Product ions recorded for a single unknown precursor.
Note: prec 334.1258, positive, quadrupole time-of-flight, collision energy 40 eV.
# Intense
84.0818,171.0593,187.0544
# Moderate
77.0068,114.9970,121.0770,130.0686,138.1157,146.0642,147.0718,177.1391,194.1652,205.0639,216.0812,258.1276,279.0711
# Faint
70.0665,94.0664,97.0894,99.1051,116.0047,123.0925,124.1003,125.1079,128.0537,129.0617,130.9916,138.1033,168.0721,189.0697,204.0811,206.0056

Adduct [M+H]+ -> M = 334.1258 - 1.0073 = 333.1185 Da
My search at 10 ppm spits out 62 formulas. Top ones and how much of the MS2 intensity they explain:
C11H17F2N7OS +0.6 ppm, 92%
C13H23N3O3S2 +1.3 ppm, 94%
C8H18F3N7O2S -2.9 ppm, 93%
C11H25FNO5PS +3.0 ppm, 82%
C9H22F2N5O2PS -4.4 ppm, 92%
On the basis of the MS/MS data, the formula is C13H23N3O3S2 (+1.3 ppm; 4 rings and double bonds).
Peak-by-peak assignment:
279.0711 C9H17N3O3S2+, loss of C4H7
258.1276 C11H20N3O2S+, loss of C2H4OS
216.0812 C8H14N3O2S+, loss of C5H10OS
187.0544 C7H11N2O2S+, loss of C6H13NOS
171.0593 C7H11N2OS+, loss of C6H13NO2S
147.0718 C6H13NOS+, loss of C7H11N2O2S
146.0642 C6H12NOS+, loss of C7H12N2O2S
114.9970 C3H3N2OS+, loss of C10H21NO2S
84.0818 C5H10N+, loss of C8H14N2O3S2
Substructures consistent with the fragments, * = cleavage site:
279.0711 *N(CCS(*)=O)S(=O)(=O)c1cn(CC(C)C)cn1
258.1276 *N(CC(*)(C)C)S(=O)(=O)c1cn(CC(C)C)cn1
187.0544 *S(=O)(=O)c1cn(CC(C)C)cn1
147.0718 *N1CCS(=O)C(C)(C)C1
Identity: 2,2-dimethyl-4-{[1-(2-methylpropyl)-1H-imidazol-4-yl]sulfonyl}-1lambda4-thiomorpholin-1-one, C13H23N3O3S2, structure CC(C)Cn1cnc(S(=O)(=O)N2CCS(=O)C(C)(C)C2)c1.
